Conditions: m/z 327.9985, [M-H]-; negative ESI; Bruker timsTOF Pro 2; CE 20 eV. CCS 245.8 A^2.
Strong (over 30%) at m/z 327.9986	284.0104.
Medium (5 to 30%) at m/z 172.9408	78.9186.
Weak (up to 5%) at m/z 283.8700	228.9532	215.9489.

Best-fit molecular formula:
C13H13BrFNO3
Report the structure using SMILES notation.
C1CN(C(=O)c2cc(F)cc(Br)c2)CC1(C)C(=O)O
Putative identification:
1-(3-bromo-5-fluorobenzoyl)-3-methylpyrrolidine-3-carboxylic acid
